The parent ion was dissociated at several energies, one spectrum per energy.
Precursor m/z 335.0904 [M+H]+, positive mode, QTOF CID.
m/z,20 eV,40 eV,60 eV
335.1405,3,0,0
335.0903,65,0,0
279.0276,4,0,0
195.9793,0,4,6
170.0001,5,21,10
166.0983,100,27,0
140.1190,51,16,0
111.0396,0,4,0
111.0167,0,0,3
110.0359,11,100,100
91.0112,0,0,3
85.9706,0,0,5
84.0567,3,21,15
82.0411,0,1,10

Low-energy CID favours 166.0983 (C8H12N3O+), whereas high-energy CID favours 110.0359 (C4H4N3O+).
1. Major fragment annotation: 170.0001 C3H3F3N3S+, 166.0983 C8H12N3O+, 140.1190 C7H14N3+, 110.0359 C4H4N3O+, 84.0567 C3H6N3+
2. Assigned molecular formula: C11H13F3N6OS
3. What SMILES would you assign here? CC(C)Cn1cc(NC(=O)Nc2nnc(C(F)(F)F)s2)cn1
